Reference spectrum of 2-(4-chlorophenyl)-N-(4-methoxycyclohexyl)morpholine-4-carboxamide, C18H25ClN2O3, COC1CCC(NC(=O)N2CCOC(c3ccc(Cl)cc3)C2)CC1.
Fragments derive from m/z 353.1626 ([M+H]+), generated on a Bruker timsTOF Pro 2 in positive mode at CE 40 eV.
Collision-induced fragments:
     peak_mz       I(rel)        label
      81.070           25        C6H9+
     103.054           11        C8H7+
     119.073           12       C8H9N+
     125.015           11      C7H6Cl+
     130.065           24       C9H8N+
     139.031           19      C8H8Cl+
     145.089           20     C10H11N+
     153.034           31
     154.042           21     C8H9ClN+
     163.100           13
     180.058           26   C10H11ClN+
     198.069          100  C10H13ClNO+
CCS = 190.6
